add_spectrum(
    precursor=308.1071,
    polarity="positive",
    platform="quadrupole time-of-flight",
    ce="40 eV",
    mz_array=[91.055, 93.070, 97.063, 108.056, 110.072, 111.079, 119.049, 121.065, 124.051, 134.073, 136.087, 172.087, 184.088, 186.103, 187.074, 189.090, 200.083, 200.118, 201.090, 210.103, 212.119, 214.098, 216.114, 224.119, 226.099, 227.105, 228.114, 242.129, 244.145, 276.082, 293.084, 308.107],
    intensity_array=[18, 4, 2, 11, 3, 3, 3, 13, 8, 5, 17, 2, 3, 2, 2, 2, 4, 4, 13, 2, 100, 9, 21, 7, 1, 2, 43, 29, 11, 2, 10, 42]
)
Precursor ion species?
[M+H]+
Best-fit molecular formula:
C14H17N3O3S
Best-matching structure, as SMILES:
COc1ccccc1Cc1nnc2n1CCS(=O)(=O)CC2
